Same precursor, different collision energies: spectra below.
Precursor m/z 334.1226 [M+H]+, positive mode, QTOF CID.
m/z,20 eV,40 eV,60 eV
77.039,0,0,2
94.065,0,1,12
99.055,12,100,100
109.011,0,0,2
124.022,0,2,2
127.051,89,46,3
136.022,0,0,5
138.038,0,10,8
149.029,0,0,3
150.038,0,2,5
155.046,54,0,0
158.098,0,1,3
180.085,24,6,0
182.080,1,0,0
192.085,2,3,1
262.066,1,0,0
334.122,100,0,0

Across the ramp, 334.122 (C16H20N3O3S+) is the base peak at the low end and 99.055 (C4H7N2O+) at the high end.
1. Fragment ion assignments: 180.085 C10H14NS+; 155.046 C6H7N2O3+; 127.051 C5H7N2O2+; 99.055 C4H7N2O+; 94.065 C6H8N+
2. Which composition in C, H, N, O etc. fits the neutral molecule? C16H19N3O3S
3. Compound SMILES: CC1CCN(C(=O)CN2C(=O)CN(C)C2=O)c2ccccc2S1
